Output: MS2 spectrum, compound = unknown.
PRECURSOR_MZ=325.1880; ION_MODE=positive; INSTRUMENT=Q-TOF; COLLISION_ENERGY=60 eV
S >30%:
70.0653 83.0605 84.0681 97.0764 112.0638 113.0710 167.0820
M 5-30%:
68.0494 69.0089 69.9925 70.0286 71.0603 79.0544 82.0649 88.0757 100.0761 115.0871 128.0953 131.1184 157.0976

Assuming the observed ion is [M+H]+, M is 325.1880 - 1.0073 = 324.1807 Da.
Elemental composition C15H24N4O4 (+3.0 ppm, RDBE 6), picked from 26 formulas within 10 ppm.
Diagnostic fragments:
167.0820 C8H11N2O2+, loss of C7H14N2O2
97.0764 C5H9N2+, loss of C10H16N2O4
84.0681 C4H8N2+, loss of C11H17N2O4
83.0605 C4H7N2+, loss of C11H18N2O4
70.0653 C4H8N+, loss of C11H17N3O4
Annotation: CC(C)(C)c1cc(NC(=O)C(=O)N2CCN(CCO)CC2)no1, C15H24N4O4
